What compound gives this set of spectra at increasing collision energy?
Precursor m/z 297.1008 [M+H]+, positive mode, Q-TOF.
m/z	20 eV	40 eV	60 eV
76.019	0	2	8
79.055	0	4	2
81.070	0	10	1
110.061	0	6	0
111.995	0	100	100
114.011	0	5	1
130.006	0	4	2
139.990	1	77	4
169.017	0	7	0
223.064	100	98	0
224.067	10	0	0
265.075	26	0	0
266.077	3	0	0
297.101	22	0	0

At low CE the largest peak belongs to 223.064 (C11H12ClN2O+); by high CE, 111.995 (C5H3ClN+) is largest.
Q: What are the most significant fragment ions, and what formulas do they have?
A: 265.075 C13H14ClN2O2+, 223.064 C11H12ClN2O+, 139.990 C6H3ClNO+, 111.995 C5H3ClN+
Q: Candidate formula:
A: C14H17ClN2O3
Q: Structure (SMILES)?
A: C1CCC(CC(=O)OC)N(C(=O)c2cc(Cl)ccn2)C1
